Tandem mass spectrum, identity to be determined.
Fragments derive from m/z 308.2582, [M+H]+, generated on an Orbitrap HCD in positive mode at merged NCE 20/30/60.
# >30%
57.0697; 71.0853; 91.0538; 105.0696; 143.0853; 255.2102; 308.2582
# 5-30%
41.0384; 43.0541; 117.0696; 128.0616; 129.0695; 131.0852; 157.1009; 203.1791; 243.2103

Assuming [M+H]+, what neutral mass results? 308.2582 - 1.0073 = 307.2509 Da.
5 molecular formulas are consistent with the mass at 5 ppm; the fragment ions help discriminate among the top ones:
C19H33NO2 -0.7 ppm, 53%
C14H34ClN5 +2.1 ppm, 22%
C12H33N7S -2.9 ppm, 25%
C12H30FN7O +4.4 ppm, 28%
On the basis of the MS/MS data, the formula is C19H33NO2 (-0.7 ppm; 4 rings and double bonds).
Diagnostic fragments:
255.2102 C19H27+, loss of H7NO2
243.2103 C18H27+, loss of CH7NO2
157.1009 C12H13+, loss of C7H21NO2
143.0853 C11H11+, loss of C8H23NO2
105.0696 C8H9+, loss of C11H25NO2
91.0538 C7H7+, loss of C12H27NO2; benzyl/tropylium
71.0853 C5H11+, loss of C14H23NO2
57.0697 C4H9+, loss of C15H25NO2; butyl cation
41.0384 C3H5+, loss of C16H29NO2
Matched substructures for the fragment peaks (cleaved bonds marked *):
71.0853 *CCCCC
57.0697 *CCCC
Into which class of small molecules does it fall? Organic nitrogen compounds > Organonitrogen compounds > Amines
These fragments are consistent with Fingolimod, C19H33NO2 (C(CC)CCCCCc1ccc(CCC(N)(CO)CO)cc1).
